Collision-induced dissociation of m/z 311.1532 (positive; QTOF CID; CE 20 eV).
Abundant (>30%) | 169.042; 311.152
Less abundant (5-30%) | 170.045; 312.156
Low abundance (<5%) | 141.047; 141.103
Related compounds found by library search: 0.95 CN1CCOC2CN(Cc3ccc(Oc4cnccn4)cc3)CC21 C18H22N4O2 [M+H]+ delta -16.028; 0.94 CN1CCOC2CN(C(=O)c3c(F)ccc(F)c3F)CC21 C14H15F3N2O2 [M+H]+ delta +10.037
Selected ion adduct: [M+H]+
What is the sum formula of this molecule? C16H23ClN2O2
Write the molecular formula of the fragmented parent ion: C16H24ClN2O2+
Substructures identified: amide, tertiary amine, benzene ring, aryl chloride
Candidate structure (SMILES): CCOc1cccc(Cl)c1CN1CCCN(C(C)=O)CC1
